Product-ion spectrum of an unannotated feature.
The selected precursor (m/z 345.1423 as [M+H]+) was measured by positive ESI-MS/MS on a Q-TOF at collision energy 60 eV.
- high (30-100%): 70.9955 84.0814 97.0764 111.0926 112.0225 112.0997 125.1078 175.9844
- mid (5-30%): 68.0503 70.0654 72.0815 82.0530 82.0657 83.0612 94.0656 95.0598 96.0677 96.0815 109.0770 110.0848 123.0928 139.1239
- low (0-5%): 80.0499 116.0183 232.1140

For [M+H]+ the neutral molecule weighs 345.1423 - 1.0073 = 344.1350.
71 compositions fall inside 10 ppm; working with C14H24N4O2S2 (+2.8 ppm; RDBE 5).
Explained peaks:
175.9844 C5H6NO2S2+, loss of C9H19N3
125.1078 C7H13N2+, loss of C7H12N2O2S2
112.0997 C6H12N2+, loss of C8H13N2O2S2
112.0225 C5H6NS+, loss of C9H19N3O2S
111.0926 C6H11N2+, loss of C8H14N2O2S2
97.0764 C5H9N2+, loss of C9H16N2O2S2
84.0814 C5H10N+, loss of C9H15N3O2S2
The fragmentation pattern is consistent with CCN1CCN(C2CN(S(=O)(=O)c3sc(C)nc3C)C2)CC1, formula C14H24N4O2S2.
